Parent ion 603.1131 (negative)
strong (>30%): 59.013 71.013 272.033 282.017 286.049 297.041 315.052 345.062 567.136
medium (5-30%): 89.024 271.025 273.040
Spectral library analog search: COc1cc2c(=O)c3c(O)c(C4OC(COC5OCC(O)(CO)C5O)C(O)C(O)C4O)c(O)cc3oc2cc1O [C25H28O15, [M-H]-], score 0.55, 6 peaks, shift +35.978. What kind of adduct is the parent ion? [M+Cl]-. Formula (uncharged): C25H28O15. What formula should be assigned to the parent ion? C25H28ClO15-. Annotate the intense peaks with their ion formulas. 567.136 C25H27O15-, 297.041 C16H9O6-, 282.017 C15H6O6-, 272.033 C14H8O6-, 59.013 C2H3O2-. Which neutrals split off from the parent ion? ClH (hydrogen chloride) to 567.136. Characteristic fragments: 59.013 = acetate or sugar cross-ring ion. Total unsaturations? 12. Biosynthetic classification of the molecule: Shikimates and Phenylpropanoids / Xanthones. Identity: Polygalaxanthone XI. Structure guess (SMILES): COc1cc2c(=O)c3c(O)c(C4OC(CO)C(O)C(O)C4OC4OCC(O)(CO)C4O)c(O)cc3oc2cc1O. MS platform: Orbitrap ID-X. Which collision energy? NCE 15/20/60 merged.
